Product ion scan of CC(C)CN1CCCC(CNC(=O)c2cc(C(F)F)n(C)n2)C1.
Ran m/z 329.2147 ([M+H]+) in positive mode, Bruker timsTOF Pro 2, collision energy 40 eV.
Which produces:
above 30% of base peak: 159.037 [C6H5F2N2O+]. 5-30%: 98.097 [C6H12N+], 100.113 [C6H14N+], 140.144 [C9H18N+], 152.144 [C10H18N+], 154.160 [C10H20N+], 161.053 [C6H7F2N2O+], 273.153 [C12H19F2N4O+], 329.216 [C16H27F2N4O+]. below 5%: 81.071 [C6H9+], 84.081 [C5H10N+], 86.097 [C5H12N+], 96.081 [C6H10N+], 145.058, 172.069 [C7H8F2N3+], 255.143 [C12H17F2N4+], 256.127 [C12H16F2N3O+].
CCS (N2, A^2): 185.1
